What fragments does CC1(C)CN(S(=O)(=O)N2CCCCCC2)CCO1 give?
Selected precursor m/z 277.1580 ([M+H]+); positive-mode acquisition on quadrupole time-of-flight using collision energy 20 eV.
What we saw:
mass/charge	84.0812	96.0811	98.0968	100.1124	114.0918	115.0996	126.1281	140.1438	146.0637	162.0591	178.0536	205.1011	213.1968	277.1589
Abundance	10	3	60	21	28	38	10	6	4	22	15	26	7	100
